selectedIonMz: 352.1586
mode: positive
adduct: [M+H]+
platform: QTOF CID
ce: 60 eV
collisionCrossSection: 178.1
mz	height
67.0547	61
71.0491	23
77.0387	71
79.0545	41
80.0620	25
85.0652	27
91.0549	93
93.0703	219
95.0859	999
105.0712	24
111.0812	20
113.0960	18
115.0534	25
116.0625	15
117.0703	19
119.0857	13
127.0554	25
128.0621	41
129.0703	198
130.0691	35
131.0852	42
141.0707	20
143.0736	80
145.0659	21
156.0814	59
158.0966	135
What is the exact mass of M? 351.1504. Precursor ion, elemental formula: C18H26NO4S+. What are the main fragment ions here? 158.0966 C11H12N+; 129.0703 C10H9+; 95.0859 C7H11+; 93.0703 C7H9+; 91.0549 C7H7+. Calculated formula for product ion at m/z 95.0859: C7H11+. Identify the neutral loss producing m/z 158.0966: C7H14O4S. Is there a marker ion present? 91.0549 = benzyl/tropylium; 77.0387 = phenyl. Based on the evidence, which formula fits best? C18H25NO4S. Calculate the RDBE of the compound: 7. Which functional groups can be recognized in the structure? sulfonamide, benzene ring, pyrrolidine. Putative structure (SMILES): O=S(=O)(CCC1CCCCO1)N1CCC2(C1)OCc1ccccc12.
